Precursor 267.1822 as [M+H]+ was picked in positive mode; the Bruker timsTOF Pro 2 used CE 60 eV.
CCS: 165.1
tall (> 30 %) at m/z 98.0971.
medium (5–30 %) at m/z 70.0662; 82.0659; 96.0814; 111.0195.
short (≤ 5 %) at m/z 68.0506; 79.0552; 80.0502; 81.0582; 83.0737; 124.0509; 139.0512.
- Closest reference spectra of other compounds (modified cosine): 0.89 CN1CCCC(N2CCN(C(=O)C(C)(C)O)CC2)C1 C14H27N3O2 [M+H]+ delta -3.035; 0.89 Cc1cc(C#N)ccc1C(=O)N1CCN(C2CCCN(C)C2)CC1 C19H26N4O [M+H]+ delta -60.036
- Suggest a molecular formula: C13H22N4O2
- Suggested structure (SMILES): c1(C(=O)N(C)C2CCCN(C)C2)cc(OCC)[nH]n1
- Structure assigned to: 5-ethoxy-N-methyl-N-(1-methylpiperidin-3-yl)-1H-pyrazole-3-carboxamide
